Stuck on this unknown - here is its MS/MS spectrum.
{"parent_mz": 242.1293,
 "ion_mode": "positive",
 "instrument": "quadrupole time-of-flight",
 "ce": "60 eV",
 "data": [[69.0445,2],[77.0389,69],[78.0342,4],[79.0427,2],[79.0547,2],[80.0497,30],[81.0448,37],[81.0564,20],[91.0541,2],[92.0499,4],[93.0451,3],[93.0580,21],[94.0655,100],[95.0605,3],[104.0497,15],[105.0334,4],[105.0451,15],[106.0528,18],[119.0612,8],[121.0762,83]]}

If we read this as [M+H]+, the neutral should be 242.1293 - 1.0073 = 241.1220 Da.
10 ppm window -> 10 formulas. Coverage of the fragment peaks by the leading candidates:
C14H15N3O +2.1 ppm, 88%
C11H16FN3O2 -2.6 ppm, 89%
C7H12FN9 +8.5 ppm, 87%
Coverage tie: C14H15N3O and C11H16FN3O2. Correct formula C14H15N3O, mass error +2.1 ppm, RDBE 9.
Fragment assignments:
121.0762 C7H9N2+, loss of C7H7NO
94.0655 C6H8N+, loss of C8H8N2O
93.0580 C6H7N+, loss of C8H9N2O
81.0564 C5H7N+, loss of C9H9N2O
81.0448 C4H5N2+, loss of C10H11NO
80.0497 C5H6N+, loss of C9H10N2O
77.0389 C6H5+, loss of C8H11N3O; phenyl
The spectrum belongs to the C14H15N3O compound O=C(NC1CCCc2cn[nH]c21)c1ccccc1.
